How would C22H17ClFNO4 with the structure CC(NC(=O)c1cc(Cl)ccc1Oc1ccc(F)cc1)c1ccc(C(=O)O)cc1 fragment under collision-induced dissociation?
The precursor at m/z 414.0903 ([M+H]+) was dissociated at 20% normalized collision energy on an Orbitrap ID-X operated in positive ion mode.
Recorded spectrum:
149.0594 65 "C9H9O2+" / 249.0114 38 "C13H7ClFO2+" / 266.0378 100 "C13H10ClFNO2+" / 414.0906 10 "C22H18ClFNO4+"
